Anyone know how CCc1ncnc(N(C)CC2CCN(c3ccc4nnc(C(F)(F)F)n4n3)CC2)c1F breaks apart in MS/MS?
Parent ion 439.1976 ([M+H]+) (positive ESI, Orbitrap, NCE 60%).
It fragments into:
67.054 , 4
69.070 , 28
79.054 , 4
81.070 , 7
96.081 , 9
141.070 , 5
156.093 , 25
168.093 , 6
196.043 , 21
216.049 , 53
230.065 , 32
236.074 , 7
242.065 , 9
256.080 , 10
264.105 , 48
284.112 , 100
